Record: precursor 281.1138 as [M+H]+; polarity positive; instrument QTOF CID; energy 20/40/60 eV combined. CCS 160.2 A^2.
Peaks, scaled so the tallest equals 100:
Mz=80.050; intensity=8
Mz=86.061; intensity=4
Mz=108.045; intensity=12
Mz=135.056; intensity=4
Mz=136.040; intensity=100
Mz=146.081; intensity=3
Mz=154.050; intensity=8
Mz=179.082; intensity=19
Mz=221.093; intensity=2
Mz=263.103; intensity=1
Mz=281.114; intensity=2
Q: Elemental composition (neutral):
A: C13H16N2O5
Q: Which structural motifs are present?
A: carboxylic acid; amide; pyridine; morpholine
Q: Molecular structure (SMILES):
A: c1(C(=O)N2CCOCC2CC(=O)O)ccc(C)[nH]c1=O
